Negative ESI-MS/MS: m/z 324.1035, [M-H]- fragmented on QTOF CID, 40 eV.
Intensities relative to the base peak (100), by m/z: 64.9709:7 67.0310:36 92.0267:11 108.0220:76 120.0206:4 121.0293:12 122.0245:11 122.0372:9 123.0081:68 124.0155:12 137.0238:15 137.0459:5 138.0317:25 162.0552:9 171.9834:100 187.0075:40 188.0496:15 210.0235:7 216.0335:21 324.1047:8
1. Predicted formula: C14H19N3O4S
2. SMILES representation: O(C)c1ccc(OC)c(S(=O)(=O)NCCCn2ccnc2)c1
